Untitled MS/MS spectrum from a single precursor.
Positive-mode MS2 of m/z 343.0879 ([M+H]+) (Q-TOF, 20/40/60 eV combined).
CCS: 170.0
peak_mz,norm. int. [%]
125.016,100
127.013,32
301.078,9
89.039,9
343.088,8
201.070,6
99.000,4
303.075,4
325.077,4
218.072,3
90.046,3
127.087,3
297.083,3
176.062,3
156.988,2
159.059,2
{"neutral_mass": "342.0805", "fragments": "325.077 C15H18ClN2O2S+; 301.078 C13H18ClN2O2S+; 125.016 C7H6Cl+; 90.046 C7H6+; 89.039 C7H5+", "formula": "C15H19ClN2O3S", "groups": "amide, benzene ring, piperazine, aryl chloride", "name": "1-(4-acetylpiperazin-1-yl)-2-[(2-chlorophenyl)methanesulfinyl]ethan-1-one", "smiles": "CC(=O)N1CCN(C(=O)CS(=O)Cc2ccccc2Cl)CC1"}
